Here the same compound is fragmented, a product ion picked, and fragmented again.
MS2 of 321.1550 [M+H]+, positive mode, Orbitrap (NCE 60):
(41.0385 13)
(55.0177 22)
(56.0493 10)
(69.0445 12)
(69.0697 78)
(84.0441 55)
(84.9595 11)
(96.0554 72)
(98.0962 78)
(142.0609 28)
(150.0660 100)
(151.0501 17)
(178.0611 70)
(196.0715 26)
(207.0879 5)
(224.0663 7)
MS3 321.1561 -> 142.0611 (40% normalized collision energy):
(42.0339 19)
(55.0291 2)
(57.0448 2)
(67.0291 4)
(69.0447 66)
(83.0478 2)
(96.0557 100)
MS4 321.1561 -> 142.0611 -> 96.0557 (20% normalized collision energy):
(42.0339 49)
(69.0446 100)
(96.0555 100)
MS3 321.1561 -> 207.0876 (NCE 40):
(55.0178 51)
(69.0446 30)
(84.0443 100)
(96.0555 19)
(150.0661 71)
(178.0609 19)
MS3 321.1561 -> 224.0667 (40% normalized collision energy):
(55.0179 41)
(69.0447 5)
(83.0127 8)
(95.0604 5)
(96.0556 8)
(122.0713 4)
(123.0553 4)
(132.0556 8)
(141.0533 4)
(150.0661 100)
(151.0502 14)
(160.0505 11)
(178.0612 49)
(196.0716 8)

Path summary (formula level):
C15H21N4O4+ -(C10H13NO2)-> C5H8N3O2+ -(CH2O2)-> C4H6N3+
C15H21N4O4+ -(C6H10O2)-> C9H11N4O2+
C15H21N4O4+ -(C6H11N)-> C9H10N3O4+
1. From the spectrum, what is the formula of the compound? C15H20N4O4
2. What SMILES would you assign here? O=C(O)Cn1cc(NC(=O)C2CC(=O)N(C3CCCC3)C2)cn1
